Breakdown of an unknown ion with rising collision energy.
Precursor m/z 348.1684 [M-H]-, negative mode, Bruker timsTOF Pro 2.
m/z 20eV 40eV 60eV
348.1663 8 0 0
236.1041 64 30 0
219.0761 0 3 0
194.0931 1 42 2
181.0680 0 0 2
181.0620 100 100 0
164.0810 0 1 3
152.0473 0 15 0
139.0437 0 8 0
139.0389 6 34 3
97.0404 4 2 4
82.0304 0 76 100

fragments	236.1041 C11H14N3O3-; 194.0931 C9H12N3O2-; 152.0473 C6H6N3O2-; 82.0304 C4H4NO-
formula	C16H23N5O4
smiles	Cc1cc(NC(=O)NC(c2nc(C(C)C)no2)C2CCOCC2)no1
name	3-(5-methyl-1,2-oxazol-3-yl)-1-[(oxan-4-yl)[3-(propan-2-yl)-1,2,4-oxadiazol-5-yl]methyl]urea
